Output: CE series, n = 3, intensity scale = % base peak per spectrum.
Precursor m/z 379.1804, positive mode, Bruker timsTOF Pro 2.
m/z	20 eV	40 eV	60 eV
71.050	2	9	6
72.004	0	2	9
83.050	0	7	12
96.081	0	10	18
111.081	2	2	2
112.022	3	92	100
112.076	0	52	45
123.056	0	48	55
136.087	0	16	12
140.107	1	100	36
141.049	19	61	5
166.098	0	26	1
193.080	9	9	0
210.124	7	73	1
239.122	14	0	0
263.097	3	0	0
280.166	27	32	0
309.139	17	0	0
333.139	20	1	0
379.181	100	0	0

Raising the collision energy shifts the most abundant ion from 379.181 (C18H27N4O3S+) to 112.022 (C5H6NS+).
ADDUCT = [M+H]+
FRAGMENTS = 333.139 C16H21N4O2S+; 309.139 C14H21N4O2S+; 280.166 C14H22N3O3+; 239.122 C12H19N2OS+; 210.124 C10H16N3O2+; 166.098 C8H12N3O+; 141.049 C6H9N2S+; 140.107 C8H14NO+
FORMULA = C18H26N4O3S
SMILES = CCOC1(c2nc(C3CCCO3)no2)CCN(Cc2nc(C)cs2)CC1
